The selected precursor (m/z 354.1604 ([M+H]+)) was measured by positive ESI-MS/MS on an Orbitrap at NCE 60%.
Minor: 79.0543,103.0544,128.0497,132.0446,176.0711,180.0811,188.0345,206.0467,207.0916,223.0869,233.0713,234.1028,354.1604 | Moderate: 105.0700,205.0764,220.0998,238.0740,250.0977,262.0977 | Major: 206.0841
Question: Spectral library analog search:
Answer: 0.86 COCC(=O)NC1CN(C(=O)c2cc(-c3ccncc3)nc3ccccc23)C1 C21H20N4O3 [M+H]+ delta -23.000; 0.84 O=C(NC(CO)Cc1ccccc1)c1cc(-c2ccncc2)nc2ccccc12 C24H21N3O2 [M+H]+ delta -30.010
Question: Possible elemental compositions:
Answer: C15H21ClFN7 (+0.1 ppm), C23H19N3O (+0.9 ppm), C15H20F5N3O (+1.3 ppm), C20H20FN3O2 (-2.4 ppm), C15H23F4N3S (-5.0 ppm); 28 CHNOPSFCl formulas within 5 ppm
Question: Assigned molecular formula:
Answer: C23H19N3O
Question: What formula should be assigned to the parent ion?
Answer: C23H20N3O+
Question: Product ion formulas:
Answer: 262.0977 C16H12N3O+, 206.0841 C14H10N2+, 205.0764 C14H9N2+
Question: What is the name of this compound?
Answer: N-(2-phenylethyl)-2-(pyridin-3-yl)quinoline-4-carboxamide
Question: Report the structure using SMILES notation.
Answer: O=C(NCCc1ccccc1)c1cc(-c2cccnc2)nc2ccccc12
